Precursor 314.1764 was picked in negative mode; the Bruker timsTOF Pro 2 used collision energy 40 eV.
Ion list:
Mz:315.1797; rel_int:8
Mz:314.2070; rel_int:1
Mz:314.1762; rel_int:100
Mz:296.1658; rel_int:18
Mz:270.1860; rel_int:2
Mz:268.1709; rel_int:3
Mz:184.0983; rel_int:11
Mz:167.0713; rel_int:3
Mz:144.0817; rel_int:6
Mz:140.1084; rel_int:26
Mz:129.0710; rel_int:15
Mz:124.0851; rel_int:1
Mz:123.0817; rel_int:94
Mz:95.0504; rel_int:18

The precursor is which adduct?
[M-H]-
So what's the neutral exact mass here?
315.1834
Calculated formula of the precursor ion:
C19H24NO3-
Peak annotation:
296.1658 C19H22NO2-; 140.1084 C8H14NO-; 129.0710 C10H9-; 123.0817 C8H11O-; 95.0504 C6H7O-
Determine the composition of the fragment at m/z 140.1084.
C8H14NO-
Which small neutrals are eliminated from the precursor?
H2O (water) to 296.1658
Chemical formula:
C19H25NO3
What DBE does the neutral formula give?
8
Substructures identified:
carboxylic acid, amide, benzene ring
Which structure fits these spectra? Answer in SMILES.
Cc1ccc2c(c1)C(NC(=O)CC1CCC(C(=O)O)CC1)CC2
